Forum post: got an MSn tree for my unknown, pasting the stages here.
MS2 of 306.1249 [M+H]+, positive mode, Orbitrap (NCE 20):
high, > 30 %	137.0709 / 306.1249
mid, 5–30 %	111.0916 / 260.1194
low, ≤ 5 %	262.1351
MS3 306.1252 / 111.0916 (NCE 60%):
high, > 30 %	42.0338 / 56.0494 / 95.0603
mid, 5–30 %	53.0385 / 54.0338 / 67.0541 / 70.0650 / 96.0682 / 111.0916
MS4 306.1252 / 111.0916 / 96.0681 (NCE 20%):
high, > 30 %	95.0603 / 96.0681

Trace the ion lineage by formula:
C15H17FN3O3+, minus C9H6FNO3 gives C6H11N2+, minus CH3 gives C5H8N2+
What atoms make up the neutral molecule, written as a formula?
C15H16FN3O3
Please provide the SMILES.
OC(=O)C(NC(=O)c1c(C)nn(C)c1C)c1ccccc1F
